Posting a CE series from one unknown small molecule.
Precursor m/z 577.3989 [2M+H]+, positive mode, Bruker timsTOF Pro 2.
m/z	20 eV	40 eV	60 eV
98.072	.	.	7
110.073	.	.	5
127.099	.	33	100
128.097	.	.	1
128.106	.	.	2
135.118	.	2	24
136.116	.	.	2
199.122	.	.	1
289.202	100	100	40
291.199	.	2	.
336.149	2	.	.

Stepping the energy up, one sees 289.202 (C16H25N4O+) lose its lead to 127.099 (C5H11N4+).
{"formula": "C16H24N4O", "smiles": "CCn1cnnc1CNC(=O)C1C2CC3CC(C2)CC1C3"}
